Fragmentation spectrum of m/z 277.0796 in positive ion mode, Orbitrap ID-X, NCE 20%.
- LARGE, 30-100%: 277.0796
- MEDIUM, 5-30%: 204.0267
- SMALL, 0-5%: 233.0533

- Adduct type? [M+H]+
- Based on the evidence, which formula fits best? C11H11F3N2O3
- What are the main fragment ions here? 233.0533 C9H8F3N2O2+, 204.0267 C8H5F3NO2+
- Proposed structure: O=C(c1ccnc(OCC(F)(F)F)c1)N1CC(O)C1
